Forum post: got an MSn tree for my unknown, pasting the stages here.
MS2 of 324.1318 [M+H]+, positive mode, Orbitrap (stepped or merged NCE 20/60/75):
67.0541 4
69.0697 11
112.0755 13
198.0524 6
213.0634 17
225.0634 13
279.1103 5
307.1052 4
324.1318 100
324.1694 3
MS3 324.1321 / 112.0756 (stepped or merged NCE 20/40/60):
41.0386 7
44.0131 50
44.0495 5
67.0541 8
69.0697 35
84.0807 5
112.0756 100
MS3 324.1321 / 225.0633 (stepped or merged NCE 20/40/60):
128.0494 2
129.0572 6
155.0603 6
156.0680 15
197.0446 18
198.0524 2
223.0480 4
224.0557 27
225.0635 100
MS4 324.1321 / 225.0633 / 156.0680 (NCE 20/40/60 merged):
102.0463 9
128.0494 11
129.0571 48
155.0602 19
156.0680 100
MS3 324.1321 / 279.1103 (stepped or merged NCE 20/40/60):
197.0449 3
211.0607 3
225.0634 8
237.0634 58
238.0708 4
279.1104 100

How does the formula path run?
C16H17F3N3O+, minus C10H7F3N2 gives C6H10NO+
C16H17F3N3O+, minus C5H9NO gives C11H8F3N2+, minus CF3 gives C10H8N2+
C16H17F3N3O+, minus CH3NO gives C15H14F3N2+
Composition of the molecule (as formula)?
C16H16F3N3O
Identify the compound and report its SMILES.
NC(=O)C1CCN(c2ccnc3cc(C(F)(F)F)ccc23)CC1
